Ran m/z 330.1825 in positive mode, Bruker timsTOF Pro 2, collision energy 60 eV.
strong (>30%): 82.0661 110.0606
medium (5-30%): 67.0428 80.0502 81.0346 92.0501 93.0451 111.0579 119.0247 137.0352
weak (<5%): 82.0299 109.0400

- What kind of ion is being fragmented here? [M+H]+
- What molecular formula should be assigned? C18H23N3O3
- Functional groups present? amide; pyridine; piperidine; pyrrolidine
- Proposed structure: c1cc(OC2CCCC2)ncc1NC(=O)C12CC1CN(C(C)=O)C2
